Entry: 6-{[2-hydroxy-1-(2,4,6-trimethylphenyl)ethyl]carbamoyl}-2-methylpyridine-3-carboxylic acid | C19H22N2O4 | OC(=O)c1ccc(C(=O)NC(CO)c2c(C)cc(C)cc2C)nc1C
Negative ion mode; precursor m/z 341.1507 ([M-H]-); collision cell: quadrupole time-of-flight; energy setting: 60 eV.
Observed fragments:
90.033:23 92.050:100 108.032:2 117.041:3 117.045:15 119.086:72 135.056:17 144.081:15 158.074:3 220.107:2 247.125:4
CCS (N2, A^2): 208.1
